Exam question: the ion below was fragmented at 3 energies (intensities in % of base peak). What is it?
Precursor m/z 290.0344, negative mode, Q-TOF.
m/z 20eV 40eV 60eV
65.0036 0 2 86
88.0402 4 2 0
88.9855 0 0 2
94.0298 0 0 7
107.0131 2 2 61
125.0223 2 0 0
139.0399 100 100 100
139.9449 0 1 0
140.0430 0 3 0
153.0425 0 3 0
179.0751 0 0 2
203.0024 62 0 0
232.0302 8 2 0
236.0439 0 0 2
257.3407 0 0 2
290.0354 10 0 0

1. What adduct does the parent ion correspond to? [M-H]-
2. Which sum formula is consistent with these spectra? C10H13NO7S
3. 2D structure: COC(=O)c1cc(S(=O)(=O)N(C)CC(=O)O)oc1C
